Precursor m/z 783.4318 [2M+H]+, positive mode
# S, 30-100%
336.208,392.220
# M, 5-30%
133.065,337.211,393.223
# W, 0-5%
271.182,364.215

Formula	C21H25N7O
Fragments	392.220 C21H26N7O+; 133.065 C9H9O+
Rdbe	13
Smiles	c1cc2nnnn2nc1N1CC2CCCC2(CNC(=O)c2ccc(C)cc2C)C1
Instrument	Bruker timsTOF Pro 2
Collision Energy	40 eV
Ccs	273.8
